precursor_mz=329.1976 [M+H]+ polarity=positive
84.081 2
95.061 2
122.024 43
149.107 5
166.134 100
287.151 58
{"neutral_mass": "328.1899", "formula": "C18H24N4O2", "fragments": "287.151 C15H19N4O2+; 166.134 C9H16N3+; 149.107 C9H13N2+; 122.024 C6H4NO2+", "smiles": "CC(C)Oc1ccc(C(=O)N2CCCC(c3cnn(C)c3)C2)cn1", "instrument": "Orbitrap ID-X", "collision_energy": "30% (normalized)"}
